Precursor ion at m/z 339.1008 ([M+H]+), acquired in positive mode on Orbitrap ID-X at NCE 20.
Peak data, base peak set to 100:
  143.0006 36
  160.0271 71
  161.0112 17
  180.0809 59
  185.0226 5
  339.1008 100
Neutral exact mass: 338.0934
What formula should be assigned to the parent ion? C18H16ClN4O+
Major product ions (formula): 185.0226 C6H6ClN4O+; 180.0809 C13H10N+; 160.0271 C5H7ClN3O+; 143.0006 C5H4ClN2O+
What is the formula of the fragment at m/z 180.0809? C13H10N+
What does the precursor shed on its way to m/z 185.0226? C12H10
So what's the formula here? C18H15ClN4O
Q: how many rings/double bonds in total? 13
Structural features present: amide; benzene ring; pyrazole; aryl chloride
Suggested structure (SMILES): Cn1cc(Cl)c(C(=O)NN=Cc2ccc3c4c(cccc24)CC3)n1
Name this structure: 4-chloro-N'-(1,2-dihydro-5-acenaphthylenylmethylene)-1-methyl-1H-pyrazole-3-carbohydrazide
